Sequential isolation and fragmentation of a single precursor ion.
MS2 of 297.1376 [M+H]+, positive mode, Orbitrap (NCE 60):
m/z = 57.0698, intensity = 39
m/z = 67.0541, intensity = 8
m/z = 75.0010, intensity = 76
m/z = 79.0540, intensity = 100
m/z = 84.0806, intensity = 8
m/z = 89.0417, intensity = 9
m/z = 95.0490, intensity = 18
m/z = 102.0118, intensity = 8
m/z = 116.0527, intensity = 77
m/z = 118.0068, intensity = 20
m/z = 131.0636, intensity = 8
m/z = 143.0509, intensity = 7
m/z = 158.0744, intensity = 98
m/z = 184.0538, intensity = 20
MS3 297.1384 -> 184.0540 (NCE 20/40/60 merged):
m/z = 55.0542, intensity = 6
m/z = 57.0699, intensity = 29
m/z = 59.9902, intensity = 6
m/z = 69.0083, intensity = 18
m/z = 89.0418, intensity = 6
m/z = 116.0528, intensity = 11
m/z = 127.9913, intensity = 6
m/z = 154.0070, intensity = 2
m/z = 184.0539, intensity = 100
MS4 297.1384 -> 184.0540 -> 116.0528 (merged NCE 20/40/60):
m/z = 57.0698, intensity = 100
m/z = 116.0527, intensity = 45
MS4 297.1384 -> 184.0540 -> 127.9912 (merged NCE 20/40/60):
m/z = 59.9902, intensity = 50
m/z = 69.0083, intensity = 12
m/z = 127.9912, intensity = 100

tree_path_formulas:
C13H21N4O2S+ -(C6H11NO)-> C7H10N3OS+ -(C4H8)-> C3H2N3OS+
{"formula": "C13H20N4O2S", "smiles": "c1(NC(=O)NC2C=CC(CO)C2)nc(C(C)(C)C)ns1"}
